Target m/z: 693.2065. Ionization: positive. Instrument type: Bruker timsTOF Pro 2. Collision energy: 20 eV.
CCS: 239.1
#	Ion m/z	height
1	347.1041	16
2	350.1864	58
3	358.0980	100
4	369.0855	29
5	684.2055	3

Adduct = [2M+Na]+
Formula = C16H15F2N3O3
